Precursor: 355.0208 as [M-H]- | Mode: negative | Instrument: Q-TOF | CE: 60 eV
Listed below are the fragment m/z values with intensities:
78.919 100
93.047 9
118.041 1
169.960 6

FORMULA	C16H13BrN4O
DIAGNOSTIC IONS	78.919 = bromide
SMILES	Cc1c(C(=O)Nc2cccnc2)cnn1-c1ccc(Br)cc1
